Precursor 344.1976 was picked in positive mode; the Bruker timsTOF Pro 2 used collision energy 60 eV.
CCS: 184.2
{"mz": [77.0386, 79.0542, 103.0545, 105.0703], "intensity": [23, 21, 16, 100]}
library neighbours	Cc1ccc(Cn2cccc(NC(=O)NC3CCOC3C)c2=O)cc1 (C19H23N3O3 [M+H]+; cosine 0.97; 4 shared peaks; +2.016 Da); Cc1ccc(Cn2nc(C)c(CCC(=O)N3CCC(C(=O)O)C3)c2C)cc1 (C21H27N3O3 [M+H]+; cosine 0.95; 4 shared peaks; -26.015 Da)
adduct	[M+H]+
formula	C19H25N3O3
smiles	COCc1nocc1C(=O)NC1CCN(Cc2cccc(C)c2)CC1
